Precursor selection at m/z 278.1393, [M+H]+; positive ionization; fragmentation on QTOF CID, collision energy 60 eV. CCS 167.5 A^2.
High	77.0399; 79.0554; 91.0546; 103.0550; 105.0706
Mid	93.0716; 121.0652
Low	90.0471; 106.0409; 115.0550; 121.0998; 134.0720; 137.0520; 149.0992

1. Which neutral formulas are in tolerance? C8H19N7O2S (-0.3 ppm), C12H20FNO5 (-1.9 ppm), C15H19NO4 (+2.2 ppm), C9H20N5O3P (+5.9 ppm); 16 CHNOPSFCl formulas within 10 ppm
2. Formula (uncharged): C15H19NO4
3. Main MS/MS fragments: 121.0652 C8H9O+, 105.0706 C8H9+, 103.0550 C8H7+, 93.0716 C7H9+, 91.0546 C7H7+, 79.0554 C6H7+, 77.0399 C6H5+
4. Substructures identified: carboxylic acid; amide; benzene ring
5. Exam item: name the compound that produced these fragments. 2-{[(2-ethoxy-4-methylphenyl)methyl]carbamoyl}cyclopropane-1-carboxylic acid
6. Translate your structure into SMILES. CCOc1cc(C)ccc1CNC(=O)C1CC1C(=O)O
